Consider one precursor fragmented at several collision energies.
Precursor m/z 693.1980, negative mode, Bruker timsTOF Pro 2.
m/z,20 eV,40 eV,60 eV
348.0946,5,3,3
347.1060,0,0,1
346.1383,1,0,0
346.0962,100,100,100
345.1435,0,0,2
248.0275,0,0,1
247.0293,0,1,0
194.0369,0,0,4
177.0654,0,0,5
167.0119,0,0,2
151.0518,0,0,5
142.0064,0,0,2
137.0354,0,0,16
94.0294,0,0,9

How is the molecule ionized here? [2M-H]-. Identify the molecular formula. C17H18ClN3O3. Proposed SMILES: COc1ccc(Cl)cc1N1CCC(NC(=O)c2cc[nH]c(=O)c2)C1.
